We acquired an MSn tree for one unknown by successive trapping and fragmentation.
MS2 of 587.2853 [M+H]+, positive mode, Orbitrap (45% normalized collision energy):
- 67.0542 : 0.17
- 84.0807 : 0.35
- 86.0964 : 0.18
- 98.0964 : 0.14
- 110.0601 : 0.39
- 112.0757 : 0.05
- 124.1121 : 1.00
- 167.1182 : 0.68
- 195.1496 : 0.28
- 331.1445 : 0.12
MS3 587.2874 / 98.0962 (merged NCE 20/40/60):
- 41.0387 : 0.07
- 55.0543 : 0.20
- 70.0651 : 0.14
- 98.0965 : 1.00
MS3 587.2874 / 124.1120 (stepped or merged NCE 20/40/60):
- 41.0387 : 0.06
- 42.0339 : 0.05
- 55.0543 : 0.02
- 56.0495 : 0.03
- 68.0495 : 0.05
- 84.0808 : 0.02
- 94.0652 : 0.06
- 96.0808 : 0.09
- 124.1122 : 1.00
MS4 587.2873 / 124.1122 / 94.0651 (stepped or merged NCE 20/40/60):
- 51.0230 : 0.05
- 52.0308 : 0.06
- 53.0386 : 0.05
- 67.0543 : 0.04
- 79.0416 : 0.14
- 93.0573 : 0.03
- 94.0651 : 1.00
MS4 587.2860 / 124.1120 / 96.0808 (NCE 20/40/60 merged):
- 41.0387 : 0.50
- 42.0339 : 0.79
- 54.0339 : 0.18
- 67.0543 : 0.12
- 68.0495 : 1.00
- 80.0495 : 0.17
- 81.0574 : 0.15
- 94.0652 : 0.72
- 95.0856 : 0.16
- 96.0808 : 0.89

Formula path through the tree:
C33H39N4O6+, minus C27H27N3O6 gives C6H12N+
C33H39N4O6+, minus C25H25N3O6 gives C8H14N+, minus C2H6 gives C6H8N+
C33H39N4O6+, minus C25H25N3O6 gives C8H14N+, minus C2H4 gives C6H10N+
formula	C33H38N4O6
smiles	CCc1c2c(nc3ccc(OC(=O)N4CCC(N5CCCCC5)CC4)cc13)-c1cc3c(c(=O)n1C2)COC(=O)C3(O)CC
name	irinotecan
reported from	Taiwanofungus camphoratus, Glycyrrhiza glabra
